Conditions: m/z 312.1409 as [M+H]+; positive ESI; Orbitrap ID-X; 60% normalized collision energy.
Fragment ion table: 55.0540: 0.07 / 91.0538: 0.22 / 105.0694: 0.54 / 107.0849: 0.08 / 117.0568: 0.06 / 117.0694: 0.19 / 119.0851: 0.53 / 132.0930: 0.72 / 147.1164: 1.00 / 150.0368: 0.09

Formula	C19H21NOS
Smiles	CC(C)(C)c1ccc(CN2C(=O)CSc3ccccc32)cc1
